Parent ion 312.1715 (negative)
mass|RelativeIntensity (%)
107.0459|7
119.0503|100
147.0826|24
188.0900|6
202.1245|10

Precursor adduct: [M-H]-
Chemical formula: C18H23N3O2
Which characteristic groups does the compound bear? amide, methoxy, benzene ring, piperidine, pyrazole
Proposed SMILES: COc1ccc(CCC2CCN(C(=O)c3cc[nH]n3)CC2)cc1
What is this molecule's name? 4-[2-(4-methoxyphenyl)ethyl]-1-(1H-pyrazole-3-carbonyl)piperidine
MS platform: Bruker timsTOF Pro 2
CE: 60 eV
CCS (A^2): 184.2
